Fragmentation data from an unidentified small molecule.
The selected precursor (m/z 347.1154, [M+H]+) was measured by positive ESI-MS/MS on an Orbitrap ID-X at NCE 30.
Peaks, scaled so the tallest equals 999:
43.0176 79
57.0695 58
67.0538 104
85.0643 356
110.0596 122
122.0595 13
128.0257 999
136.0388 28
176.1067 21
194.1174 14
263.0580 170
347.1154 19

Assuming [M+H]+, subtracting the adduct gives 347.1154 - 1.0073 = 346.1081 Da for the neutral.
formula_candidates=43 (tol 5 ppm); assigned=C18H19ClN2O3; error=-0.9 ppm; rdbe=10
Reading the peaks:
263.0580 C13H12ClN2O2+, loss of C5H8O
128.0257 C6H7ClN+, loss of C12H13NO3
110.0596 C6H8NO+, loss of C12H12ClNO2
85.0643 C5H9O+, loss of C13H11ClN2O2
67.0538 C5H7+, loss of C13H13ClN2O3
57.0695 C4H9+, loss of C14H11ClN2O3; butyl cation
43.0176 C2H3O+, loss of C16H17ClN2O2
These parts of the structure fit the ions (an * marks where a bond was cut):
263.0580 *Oc1cccc(NC(=O)Nc2ccc(Cl)cc2)c1
128.0257 *Nc1ccc(Cl)cc1
110.0596 *Nc1cccc(O*)c1
85.0643 *CC1CCCO1
Name: N-(4-chlorophenyl)-N'-[3-(tetrahydro-2-furanylmethoxy)phenyl]urea; Formula: C18H19ClN2O3; SMILES: O=C(Nc1ccc(Cl)cc1)Nc1cccc(OCC2CCCO2)c1
Configuration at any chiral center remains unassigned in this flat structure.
